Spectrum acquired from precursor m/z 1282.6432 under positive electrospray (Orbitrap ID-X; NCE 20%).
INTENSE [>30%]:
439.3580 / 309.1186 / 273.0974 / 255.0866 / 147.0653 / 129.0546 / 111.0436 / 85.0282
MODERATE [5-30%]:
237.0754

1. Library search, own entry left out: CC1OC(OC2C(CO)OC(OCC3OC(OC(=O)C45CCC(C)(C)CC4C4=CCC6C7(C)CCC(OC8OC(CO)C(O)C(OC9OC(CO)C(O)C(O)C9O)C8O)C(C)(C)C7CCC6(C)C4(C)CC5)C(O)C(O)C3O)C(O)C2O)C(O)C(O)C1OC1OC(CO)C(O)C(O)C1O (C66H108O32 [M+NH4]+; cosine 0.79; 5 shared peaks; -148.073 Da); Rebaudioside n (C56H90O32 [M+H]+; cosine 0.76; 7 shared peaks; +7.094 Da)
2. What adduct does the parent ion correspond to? [M+NH4]+
3. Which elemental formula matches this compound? C60H96O28
4. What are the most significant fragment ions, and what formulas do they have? 309.1186 C12H21O9+; 273.0974 C12H17O7+; 129.0546 C6H9O3+
5. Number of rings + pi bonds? 13
6. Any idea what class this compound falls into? Prenol lipids / Terpene glycosides
7. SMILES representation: OC1C(OC2C(CO)OC(OCC3OC(OC(=O)C45CCC(C)(C)CC4C4=CCC6C7(C)CCC(OC8OC(C(=O)O)C(O)C(OC9OC(CO)C(O)C(O)C9O)C8O)C(C)(C)C7CCC6(C)C4(C)CC5)C(O)C(O)C3O)C(O)C2O)OC(C)C(O)C1O
